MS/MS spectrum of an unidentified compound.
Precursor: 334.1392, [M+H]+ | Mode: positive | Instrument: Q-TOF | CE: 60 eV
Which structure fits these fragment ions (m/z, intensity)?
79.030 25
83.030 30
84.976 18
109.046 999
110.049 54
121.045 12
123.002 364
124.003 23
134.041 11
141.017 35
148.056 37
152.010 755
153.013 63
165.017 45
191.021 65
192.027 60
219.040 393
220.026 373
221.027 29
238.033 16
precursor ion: C17H21FN3OS+
fragments: 220.026 C11H7FNOS+, 219.040 C11H8FN2S+, 109.046 C7H6F+
diagnostic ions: 109.046 = fluorobenzyl
formula: C17H20FN3OS
smiles: Fc1cccc(Cc2nc(C(=O)N3CCNC(C)(C)C3)cs2)c1
